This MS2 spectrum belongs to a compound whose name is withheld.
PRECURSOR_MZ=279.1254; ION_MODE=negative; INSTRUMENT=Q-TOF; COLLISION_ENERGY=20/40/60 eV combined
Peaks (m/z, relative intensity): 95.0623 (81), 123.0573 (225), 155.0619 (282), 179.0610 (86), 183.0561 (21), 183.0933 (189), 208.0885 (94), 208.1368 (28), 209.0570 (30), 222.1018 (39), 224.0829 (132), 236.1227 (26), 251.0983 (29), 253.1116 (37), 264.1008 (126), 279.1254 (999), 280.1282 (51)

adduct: [M-H]-
formula: C16H16N4O
groups: urea, benzene ring, pyrimidine, alkyne
smiles: c1(-c2cncnc2)ccc(C(C)NC(=O)NCC#C)cc1
